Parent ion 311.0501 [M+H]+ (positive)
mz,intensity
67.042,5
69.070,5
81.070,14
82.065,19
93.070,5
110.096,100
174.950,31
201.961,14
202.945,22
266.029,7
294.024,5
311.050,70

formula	C12H15BrN4O
neutral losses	CH3NO (formamide (or NH3 + CO)) to 266.029
smiles	O=C(NC12CCCC1NCC2)c1ncc(Br)cn1
instrument	Orbitrap ID-X, MSn scans merged into one pseudo-MS2
collision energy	merged NCE 20/40/45/60
